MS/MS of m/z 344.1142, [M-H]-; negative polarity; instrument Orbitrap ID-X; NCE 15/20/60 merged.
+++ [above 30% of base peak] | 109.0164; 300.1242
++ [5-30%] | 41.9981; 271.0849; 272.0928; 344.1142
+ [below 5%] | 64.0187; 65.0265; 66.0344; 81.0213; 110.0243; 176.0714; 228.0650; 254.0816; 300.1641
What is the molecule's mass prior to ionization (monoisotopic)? 345.1212. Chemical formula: C18H19NO6. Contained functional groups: carboxylic acid, amide, benzene ring, furan. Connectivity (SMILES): CCOc1cc2c(cc1CNC(=O)c1ccc(C(=O)O)o1)OC(C)C2.
